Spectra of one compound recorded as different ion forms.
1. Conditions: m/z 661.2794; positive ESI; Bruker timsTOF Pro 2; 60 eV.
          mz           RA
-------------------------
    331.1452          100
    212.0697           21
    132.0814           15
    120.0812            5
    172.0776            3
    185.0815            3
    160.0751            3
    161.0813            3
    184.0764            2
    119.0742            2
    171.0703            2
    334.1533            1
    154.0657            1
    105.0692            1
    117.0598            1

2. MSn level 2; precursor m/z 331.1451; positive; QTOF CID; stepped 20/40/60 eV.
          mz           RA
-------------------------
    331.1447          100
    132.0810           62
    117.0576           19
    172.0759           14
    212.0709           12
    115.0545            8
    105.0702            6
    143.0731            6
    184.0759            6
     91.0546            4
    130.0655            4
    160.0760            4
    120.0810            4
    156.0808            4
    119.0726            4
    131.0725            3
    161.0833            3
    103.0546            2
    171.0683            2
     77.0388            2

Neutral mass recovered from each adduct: 330.1361 from 661.2794 as [2M+H]+, 330.1378 from 331.1451 as [M+H]+.
Q: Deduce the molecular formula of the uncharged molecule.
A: C21H18N2O2
Q: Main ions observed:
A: from the [M+H]+ precursor, 212.0709 C13H10NO2+, 172.0759 C11H10NO+, 132.0810 C9H10N+, 117.0576 C8H7N+, 105.0702 C8H9+
Q: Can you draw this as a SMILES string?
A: O=C(COc1ccc(-c2ccccc2)nc1)N1CCc2ccccc21
